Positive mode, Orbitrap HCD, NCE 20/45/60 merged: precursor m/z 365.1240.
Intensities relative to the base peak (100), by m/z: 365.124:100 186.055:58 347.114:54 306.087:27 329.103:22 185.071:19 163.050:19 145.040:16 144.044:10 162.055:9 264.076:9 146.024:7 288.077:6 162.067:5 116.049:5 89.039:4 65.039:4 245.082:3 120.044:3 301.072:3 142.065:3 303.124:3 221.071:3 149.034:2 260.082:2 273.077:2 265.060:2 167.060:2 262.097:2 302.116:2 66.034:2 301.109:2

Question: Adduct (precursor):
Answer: [M+H]+
Question: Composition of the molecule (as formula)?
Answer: C19H16N4O4
Question: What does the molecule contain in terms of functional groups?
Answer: carboxylic acid, aniline nitrogen, benzene ring, pyrimidine
Question: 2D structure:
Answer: Cc1cc(Nc2ccccc2C(=O)O)nc(Nc2ccc(C(=O)O)cc2)n1
Question: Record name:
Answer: Bisanilinopyrimidine, 3k
